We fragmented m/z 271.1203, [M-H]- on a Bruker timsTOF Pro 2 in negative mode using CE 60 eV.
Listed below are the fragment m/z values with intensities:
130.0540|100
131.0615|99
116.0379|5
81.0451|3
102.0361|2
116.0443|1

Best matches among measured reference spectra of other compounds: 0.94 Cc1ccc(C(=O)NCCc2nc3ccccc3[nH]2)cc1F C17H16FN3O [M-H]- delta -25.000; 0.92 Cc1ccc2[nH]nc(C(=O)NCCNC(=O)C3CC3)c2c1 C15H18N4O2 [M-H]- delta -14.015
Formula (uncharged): C14H16N4O2
Parent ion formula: C14H15N4O2-
Detected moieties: amide, benzene ring, pyrazole
Annotation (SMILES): CC(=O)NCC(=O)Nc1ccccc1-n1nccc1C
